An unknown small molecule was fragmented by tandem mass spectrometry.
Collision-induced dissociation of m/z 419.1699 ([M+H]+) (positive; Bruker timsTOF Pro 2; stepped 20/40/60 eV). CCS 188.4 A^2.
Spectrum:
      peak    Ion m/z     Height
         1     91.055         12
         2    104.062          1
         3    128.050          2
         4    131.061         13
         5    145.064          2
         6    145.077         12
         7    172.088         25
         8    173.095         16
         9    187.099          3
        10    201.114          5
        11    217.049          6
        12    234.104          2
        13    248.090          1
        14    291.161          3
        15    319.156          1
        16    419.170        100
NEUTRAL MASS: 418.1617
PRECURSOR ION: C21H22F3N4O2+
FRAGMENTS: 217.049 C10H8F3O2+; 91.055 C7H7+
DIAGNOSTIC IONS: 91.055 = benzyl/tropylium
FORMULA: C21H21F3N4O2
RDBE: 12
GROUPS: amide, benzene ring, trifluoromethyl
SMILES: CC(c1ccc(-n2cncn2)cc1)N(C)C(=O)c1ccc(COCC(F)(F)F)cc1
NAME: N-methyl-N-{1-[4-(1H-1,2,4-triazol-1-yl)phenyl]ethyl}-4-[(2,2,2-trifluoroethoxy)methyl]benzamide
